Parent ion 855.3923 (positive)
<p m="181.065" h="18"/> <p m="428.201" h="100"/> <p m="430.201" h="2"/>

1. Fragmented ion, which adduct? [2M+H]+
2. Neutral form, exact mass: 427.1930
3. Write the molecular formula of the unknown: C23H29N3O3S
4. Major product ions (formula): 181.065 C13H9O+
5. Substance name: 1-[(4-{[1,1'-biphenyl]-4-carbonyl}piperazin-1-yl)sulfonyl]azepane
6. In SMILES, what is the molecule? O=C(c1ccc(-c2ccccc2)cc1)N1CCN(S(=O)(=O)N2CCCCCC2)CC1
7. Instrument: Bruker timsTOF Pro 2
8. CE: 40 eV
9. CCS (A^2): 290.8
